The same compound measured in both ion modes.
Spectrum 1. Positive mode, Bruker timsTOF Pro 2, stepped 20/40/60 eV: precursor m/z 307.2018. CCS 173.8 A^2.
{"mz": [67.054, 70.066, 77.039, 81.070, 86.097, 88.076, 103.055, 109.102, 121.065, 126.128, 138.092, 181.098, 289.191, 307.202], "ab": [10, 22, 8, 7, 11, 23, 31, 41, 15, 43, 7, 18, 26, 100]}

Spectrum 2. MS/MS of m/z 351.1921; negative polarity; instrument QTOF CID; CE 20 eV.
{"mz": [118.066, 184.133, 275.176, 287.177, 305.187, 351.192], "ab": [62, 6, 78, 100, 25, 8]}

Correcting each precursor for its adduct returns 306.1945 from 307.2018 as [M+H]+; 306.1939 from 351.1921 as [M+HCOO]-.
Formula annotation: C17H26N2O3
Key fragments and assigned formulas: from the [M+H]+ precursor, 289.191 C17H25N2O2+, 126.128 C8H16N+, 109.102 C8H13+, 103.055 C8H7+, 88.076 C4H10NO+
Resolved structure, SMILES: c1ccc(C(CO)NC(=O)NC2CC(C)(C)OC2(C)C)cc1
